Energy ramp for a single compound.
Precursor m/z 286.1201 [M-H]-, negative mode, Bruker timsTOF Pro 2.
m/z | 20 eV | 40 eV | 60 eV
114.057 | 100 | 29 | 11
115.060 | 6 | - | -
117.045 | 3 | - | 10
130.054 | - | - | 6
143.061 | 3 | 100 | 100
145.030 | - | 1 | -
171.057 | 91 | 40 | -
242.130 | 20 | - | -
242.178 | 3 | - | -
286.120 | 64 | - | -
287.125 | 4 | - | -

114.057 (C5H8NO2-) rules the low-energy spectrum, and 143.061 (C9H7N2-) rules the high-energy one.
formula: C15H17N3O3
smiles: O=C(O)C1CCCN1C(=O)CCc1nc2ccccc2[nH]1
name: (2R)-1-[3-(1H-1,3-benzodiazol-2-yl)propanoyl]pyrrolidine-2-carboxylic acid
